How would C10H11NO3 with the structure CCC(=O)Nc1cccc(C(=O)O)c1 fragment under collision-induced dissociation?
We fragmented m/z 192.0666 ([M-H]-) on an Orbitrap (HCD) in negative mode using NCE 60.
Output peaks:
72.045 999 C3H6NO-
41.998 388 CNO-
92.051 386 C6H6N-
